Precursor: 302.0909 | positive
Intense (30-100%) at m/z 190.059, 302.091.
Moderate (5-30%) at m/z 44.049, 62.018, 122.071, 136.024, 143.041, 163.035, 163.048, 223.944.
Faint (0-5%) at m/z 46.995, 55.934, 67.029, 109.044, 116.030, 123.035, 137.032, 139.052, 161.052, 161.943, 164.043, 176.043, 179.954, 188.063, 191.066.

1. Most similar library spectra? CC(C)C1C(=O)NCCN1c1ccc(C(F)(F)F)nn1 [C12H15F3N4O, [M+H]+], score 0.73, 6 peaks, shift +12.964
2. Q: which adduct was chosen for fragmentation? [M+H]+
3. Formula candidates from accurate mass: C13H11F4N3O (-0.7 ppm), C11H16N3O5P (+2.9 ppm), C10H21ClNO5P (-3.2 ppm), C9H18F2N3O2PS (+3.6 ppm), C8H9F2N9O2 (-3.7 ppm); 24 CHNOPSFCl formulas within 5 ppm
4. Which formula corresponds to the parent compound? C13H11F4N3O
5. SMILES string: Fc1ccc(OCCNc2cc(C(F)(F)F)ncn2)cc1
6. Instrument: Orbitrap ID-X
7. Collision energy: merged NCE 20/45/60
